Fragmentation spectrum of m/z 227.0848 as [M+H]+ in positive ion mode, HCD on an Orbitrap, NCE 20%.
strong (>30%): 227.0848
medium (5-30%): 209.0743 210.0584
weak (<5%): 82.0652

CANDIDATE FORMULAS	C10H14N2O2S (-0.3 ppm), C8H16FO4P (+2.2 ppm), C10H11F5 (-2.5 ppm); 8 CHNOPSFCl formulas within 5 ppm
FORMULA	C10H14N2O2S
SMILES	O=C(O)c1csc(CC2CCNCC2)n1
